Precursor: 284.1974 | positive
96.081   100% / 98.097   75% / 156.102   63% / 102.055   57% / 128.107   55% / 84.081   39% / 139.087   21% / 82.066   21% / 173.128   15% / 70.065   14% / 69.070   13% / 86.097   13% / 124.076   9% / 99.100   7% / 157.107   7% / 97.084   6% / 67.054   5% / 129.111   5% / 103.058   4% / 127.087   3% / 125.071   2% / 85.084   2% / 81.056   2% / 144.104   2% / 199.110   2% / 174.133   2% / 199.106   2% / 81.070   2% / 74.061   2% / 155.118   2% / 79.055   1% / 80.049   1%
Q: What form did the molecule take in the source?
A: [M+H]+
Q: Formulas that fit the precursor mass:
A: C14H25N3O3 (+1.9 ppm), C9H26ClN7O (+4.9 ppm), C8H26N7O2P (+5.5 ppm), C14H25F4N (-7.7 ppm); 8 CHNOPSFCl formulas within 10 ppm
Q: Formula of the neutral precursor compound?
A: C14H25N3O3
Q: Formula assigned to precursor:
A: C14H26N3O3+
Q: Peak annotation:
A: 156.102 C8H14NO2+, 139.087 C7H11N2O+, 128.107 C7H14NO+, 102.055 C4H8NO2+, 98.097 C6H12N+, 96.081 C6H10N+, 84.081 C5H10N+, 82.066 C5H8N+
Q: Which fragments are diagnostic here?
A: 84.081 = tetrahydropyridinium (piperidine type)
Q: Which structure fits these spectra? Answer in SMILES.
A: COCC(=O)N1CCC(NC(=O)NC2CCCC2)CC1
Q: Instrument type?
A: Bruker timsTOF Pro 2
Q: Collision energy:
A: 40 eV
Q: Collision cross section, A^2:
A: 168.5
